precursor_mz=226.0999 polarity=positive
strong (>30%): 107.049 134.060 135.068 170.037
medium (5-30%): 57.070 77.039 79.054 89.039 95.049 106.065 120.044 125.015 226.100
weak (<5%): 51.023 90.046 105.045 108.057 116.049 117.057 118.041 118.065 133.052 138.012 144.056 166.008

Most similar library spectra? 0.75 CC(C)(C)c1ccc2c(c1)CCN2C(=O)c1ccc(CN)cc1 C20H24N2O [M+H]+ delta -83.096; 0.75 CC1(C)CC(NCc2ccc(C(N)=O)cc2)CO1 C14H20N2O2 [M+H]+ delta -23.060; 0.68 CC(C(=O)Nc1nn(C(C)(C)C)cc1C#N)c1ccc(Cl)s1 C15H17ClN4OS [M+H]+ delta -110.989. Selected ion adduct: [M+H-H2O]+. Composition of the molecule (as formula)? C12H18ClNO2. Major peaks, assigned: 170.037 C8H9ClNO+; 134.060 C8H8NO+; 107.049 C7H7O+. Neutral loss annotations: C4H8 (butene) to 170.037. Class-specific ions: 125.015 = chlorobenzyl, 77.039 = phenyl, 57.070 = butyl cation. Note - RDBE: 4. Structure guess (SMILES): CC(C)(C)NCC(O)c1ccc(O)cc1Cl. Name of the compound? Hoku-81. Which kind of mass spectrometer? Orbitrap ID-X, MSn scans merged into one pseudo-MS2. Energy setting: merged NCE 20/30/40/60.
